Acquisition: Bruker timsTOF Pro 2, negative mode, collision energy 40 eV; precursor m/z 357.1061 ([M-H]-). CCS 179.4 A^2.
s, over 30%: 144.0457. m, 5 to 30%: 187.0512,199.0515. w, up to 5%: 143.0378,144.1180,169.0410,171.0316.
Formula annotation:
C19H16F2N2O3
MS2 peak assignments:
199.0515 C11H7N2O2-, 187.0512 C10H7N2O2-, 169.0410 C10H5N2O-, 144.0457 C9H6NO-
What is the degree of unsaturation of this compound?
12
Annotation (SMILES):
O=C(NCCc1ccccc1OC(F)F)c1c[nH]c(=O)c2ccccc12
